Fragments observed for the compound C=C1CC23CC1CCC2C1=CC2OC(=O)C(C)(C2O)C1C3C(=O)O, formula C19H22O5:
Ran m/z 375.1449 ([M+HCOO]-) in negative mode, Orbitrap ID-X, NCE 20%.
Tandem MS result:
30-100% at m/z 267.137 [C18H19O2-], 223.148 [C17H19-], 237.127 [C17H17O-], 221.132 [C17H17-].
5-30% at m/z 329.137 [C19H21O5-], 44.998 [CHO2-].
